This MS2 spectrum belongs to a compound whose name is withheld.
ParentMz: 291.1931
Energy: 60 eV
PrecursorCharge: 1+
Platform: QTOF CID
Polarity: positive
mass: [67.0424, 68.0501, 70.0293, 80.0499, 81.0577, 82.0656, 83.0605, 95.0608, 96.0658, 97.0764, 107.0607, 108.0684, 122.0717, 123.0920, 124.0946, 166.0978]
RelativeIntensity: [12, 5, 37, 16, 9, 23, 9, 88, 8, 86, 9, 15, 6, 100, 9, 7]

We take [M+H]+, so the intact neutral weighs 291.1931 - 1.0073 = 290.1858 Da.
Formula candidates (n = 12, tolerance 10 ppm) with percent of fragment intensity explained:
C14H22N6O +1.1 ppm, 96%
C11H23FN6O2 -2.9 ppm, 91%
C12H27N4O2P -4.6 ppm, 91%
best_formula=C14H22N6O ppm_error=+1.1 rdbe=7
Key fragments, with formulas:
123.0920 C7H11N2+, loss of C7H12N4O
97.0764 C5H9N2+, loss of C9H14N4O
95.0608 C5H7N2+, loss of C9H16N4O
80.0499 C5H6N+, loss of C9H17N5O
70.0293 C3H4NO+, loss of C11H19N5
Annotation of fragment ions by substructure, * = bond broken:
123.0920 *C(C)c1cn(C)nc1C
The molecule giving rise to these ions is Cc1nn(C)cc1C(C)NC(=O)N(C)Cc1cnn(C)c1 (C14H22N6O).
